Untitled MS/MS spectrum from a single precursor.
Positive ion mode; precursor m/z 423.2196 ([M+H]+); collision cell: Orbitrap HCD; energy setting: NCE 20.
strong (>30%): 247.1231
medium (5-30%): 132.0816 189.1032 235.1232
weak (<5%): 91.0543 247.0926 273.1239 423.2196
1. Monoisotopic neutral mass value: 422.2118
2. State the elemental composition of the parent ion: C24H28FN4O2+
3. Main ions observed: 247.1231 C17H15N2+; 235.1232 C16H15N2+; 189.1032 C8H14FN2O2+
4. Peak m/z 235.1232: C16H15N2+
5. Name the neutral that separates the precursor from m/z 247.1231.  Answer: C7H13FN2O2
6. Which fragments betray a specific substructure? 91.0543 = benzyl/tropylium
7. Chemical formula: C24H27FN4O2
8. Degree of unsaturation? 13
9. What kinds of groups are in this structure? amide; alcohol; tertiary amine; benzene ring; pyrrolidine; pyrazole
10. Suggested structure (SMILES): N1(CC(=O)NCc2cn(Cc3ccccc3)nc2-c2ccccc2)CCC(F)(CO)C1
